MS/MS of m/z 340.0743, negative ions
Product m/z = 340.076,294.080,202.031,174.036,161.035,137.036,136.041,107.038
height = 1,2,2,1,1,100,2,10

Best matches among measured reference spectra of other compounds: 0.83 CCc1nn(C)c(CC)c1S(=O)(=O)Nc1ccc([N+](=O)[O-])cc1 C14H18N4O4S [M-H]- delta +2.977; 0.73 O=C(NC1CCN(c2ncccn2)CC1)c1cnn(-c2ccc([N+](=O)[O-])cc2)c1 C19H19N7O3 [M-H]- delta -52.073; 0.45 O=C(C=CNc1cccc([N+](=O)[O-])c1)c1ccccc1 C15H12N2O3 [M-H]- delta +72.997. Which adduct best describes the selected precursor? [M-H]-. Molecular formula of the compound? C17H12FN3O4. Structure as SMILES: O=C(Cc1coc(-c2ccc(F)cc2)n1)Nc1ccc([N+](=O)[O-])cc1. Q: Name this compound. 2-[2-(4-fluorophenyl)-1,3-oxazol-4-yl]-N-(4-nitrophenyl)acetamide. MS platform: Bruker timsTOF Pro 2. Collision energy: 40 eV. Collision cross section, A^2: 182.8.
